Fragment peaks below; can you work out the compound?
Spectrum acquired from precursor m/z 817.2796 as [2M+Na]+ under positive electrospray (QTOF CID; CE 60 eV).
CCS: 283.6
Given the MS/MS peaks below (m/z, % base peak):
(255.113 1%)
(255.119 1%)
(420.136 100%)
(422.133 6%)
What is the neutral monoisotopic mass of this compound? 397.1460. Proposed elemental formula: C21H23N3O3S. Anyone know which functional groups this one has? amide, sulfonamide, benzene ring, indole. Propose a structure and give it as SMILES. Cc1ccc(S(=O)(=O)N2CCCN(C(=O)c3c[nH]c4ccccc34)CC2)cc1. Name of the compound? 3-[4-(4-methylbenzenesulfonyl)-1,4-diazepane-1-carbonyl]-1H-indole.
